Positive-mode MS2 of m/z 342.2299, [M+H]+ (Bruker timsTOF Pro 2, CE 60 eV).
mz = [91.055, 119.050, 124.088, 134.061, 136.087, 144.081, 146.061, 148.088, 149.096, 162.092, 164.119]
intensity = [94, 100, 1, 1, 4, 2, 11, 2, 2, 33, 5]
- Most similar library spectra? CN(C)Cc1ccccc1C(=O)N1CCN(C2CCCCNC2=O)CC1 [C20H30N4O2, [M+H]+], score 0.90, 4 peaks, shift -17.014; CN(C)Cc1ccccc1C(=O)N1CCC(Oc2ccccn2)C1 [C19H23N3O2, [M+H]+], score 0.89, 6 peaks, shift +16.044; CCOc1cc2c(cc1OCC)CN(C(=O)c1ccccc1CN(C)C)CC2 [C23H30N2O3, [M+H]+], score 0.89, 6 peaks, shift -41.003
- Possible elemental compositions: C19H27N5O (+3.1 ppm), C19H35NS2 (+4.5 ppm), C14H33FN3O3P (-5.1 ppm), C15H33ClFN3O2 (-5.6 ppm), C16H31N5OS (-6.8 ppm); 16 CHNOPSFCl formulas within 10 ppm
- What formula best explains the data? C19H27N5O
- Precursor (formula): C19H28N5O+
- Give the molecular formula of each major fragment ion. 162.092 C10H12NO+; 119.050 C8H7O+; 91.055 C7H7+
- What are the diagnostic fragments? 91.055 = benzyl/tropylium
- Detected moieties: amide; tertiary amine; benzene ring; piperidine
- What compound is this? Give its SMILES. CCc1nc(C2CCN(C(=O)c3ccccc3CN(C)C)CC2)n[nH]1
